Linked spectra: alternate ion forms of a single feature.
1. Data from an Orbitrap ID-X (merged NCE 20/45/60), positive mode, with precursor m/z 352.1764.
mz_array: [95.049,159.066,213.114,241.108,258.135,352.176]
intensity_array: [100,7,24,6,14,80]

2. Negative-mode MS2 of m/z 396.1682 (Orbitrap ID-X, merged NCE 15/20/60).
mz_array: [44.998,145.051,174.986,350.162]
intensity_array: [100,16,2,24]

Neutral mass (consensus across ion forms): 351.1691 from 352.1764 as [M+H]+; 351.1700 from 396.1682 as [M+HCOO]-
Formula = C19H21N5O2
Fragments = from the [M+HCOO]- precursor, 350.162 C19H20N5O2-
Smiles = Cc1ccc(CNC(=O)C2CCN(c3cnc4nccnc4c3)CC2)o1
Name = N-[(5-METHYLFURAN-2-YL)METHYL]-1-{PYRIDO[2,3-B]PYRAZIN-7-YL}PIPERIDINE-4-CARBOXAMIDE
